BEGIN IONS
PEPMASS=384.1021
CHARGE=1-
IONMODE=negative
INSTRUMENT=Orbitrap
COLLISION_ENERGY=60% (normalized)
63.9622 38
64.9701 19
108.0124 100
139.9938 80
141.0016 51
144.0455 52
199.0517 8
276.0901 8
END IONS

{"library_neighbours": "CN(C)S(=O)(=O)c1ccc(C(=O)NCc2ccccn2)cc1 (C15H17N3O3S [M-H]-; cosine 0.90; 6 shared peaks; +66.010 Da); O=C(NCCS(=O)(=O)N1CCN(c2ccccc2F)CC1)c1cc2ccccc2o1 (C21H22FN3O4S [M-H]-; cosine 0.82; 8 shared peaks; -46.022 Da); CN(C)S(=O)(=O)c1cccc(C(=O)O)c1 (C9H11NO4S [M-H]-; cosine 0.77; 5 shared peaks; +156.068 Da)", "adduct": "[M-H]-", "formula": "C19H19N3O4S", "fragments": "144.0455 C9H6NO-; 141.0016 C6H5O2S-; 139.9938 C6H4O2S-; 108.0124 C2H6NO2S-; 63.9622 O2S-", "groups": "amide; sulfonamide; benzene ring; pyridine; furan", "smiles": "CN(C)S(=O)(=O)c1ccc(C(=O)NCc2ccnc(-c3ccco3)c2)cc1", "name": "4-(dimethylsulfamoyl)-N-{[2-(furan-2-yl)pyridin-4-yl]methyl}benzamide"}
